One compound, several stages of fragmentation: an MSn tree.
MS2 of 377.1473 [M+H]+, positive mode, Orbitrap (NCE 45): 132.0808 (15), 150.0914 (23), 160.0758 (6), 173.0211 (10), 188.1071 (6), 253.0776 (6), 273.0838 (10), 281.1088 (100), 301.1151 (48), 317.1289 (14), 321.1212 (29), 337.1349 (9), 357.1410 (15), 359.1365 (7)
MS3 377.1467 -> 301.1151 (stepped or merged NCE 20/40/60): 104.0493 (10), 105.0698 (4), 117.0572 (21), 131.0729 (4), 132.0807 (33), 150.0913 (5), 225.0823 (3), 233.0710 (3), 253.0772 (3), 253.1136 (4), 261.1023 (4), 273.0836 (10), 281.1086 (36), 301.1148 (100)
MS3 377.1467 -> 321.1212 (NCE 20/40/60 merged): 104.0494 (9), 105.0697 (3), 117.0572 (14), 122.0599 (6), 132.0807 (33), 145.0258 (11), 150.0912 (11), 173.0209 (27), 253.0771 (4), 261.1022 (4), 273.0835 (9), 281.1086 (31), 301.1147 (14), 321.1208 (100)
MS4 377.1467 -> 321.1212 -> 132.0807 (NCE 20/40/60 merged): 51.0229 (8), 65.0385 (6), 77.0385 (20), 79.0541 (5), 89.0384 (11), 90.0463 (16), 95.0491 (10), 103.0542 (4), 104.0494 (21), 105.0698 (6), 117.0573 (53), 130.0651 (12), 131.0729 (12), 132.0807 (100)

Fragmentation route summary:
C20H20F3N2O2+ -(C3H5FO)-> C17H15F2N2O+
C20H20F3N2O2+ -(C3H4O)-> C17H16F3N2O+ -(C8H6F3NO)-> C9H10N+
FORMULA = C20H19F3N2O2
SMILES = CCC(=O)N1CCCc2ccc(NC(=O)c3ccccc3C(F)(F)F)cc21
